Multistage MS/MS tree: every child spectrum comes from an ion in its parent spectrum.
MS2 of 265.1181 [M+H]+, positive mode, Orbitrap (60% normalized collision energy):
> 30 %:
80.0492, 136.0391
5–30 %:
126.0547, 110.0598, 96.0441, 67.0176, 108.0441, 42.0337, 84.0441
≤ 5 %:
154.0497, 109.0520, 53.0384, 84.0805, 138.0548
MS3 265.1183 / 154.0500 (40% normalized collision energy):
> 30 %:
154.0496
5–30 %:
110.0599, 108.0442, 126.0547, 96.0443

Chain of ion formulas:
C13H17N2O4+, minus C6H9NO gives C7H8NO3+
Question: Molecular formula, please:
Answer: C13H16N2O4
Question: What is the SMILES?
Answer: Cn1ccc(C(=O)N2CCCC(C(=O)O)C2)cc1=O
